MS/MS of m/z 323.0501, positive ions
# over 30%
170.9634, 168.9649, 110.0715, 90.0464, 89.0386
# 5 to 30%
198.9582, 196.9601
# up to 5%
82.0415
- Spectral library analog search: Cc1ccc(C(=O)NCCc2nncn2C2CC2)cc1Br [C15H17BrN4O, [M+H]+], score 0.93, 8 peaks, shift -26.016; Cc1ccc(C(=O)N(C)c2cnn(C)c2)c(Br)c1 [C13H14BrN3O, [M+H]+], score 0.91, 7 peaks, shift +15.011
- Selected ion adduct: [M+H]+
- From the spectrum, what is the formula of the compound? C13H15BrN4O
- Which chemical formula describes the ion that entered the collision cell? C13H16BrN4O+
- What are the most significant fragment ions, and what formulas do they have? 168.9649 C7H6Br+; 110.0715 C5H8N3+; 90.0464 C7H6+
- Functional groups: amide, benzene ring, aryl bromide
- Resolved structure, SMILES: Cc1cc(Br)ccc1C(=O)NCCc1nncn1C
- Instrument: Bruker timsTOF Pro 2
- Which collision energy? 60 eV
- Collision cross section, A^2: 169.2
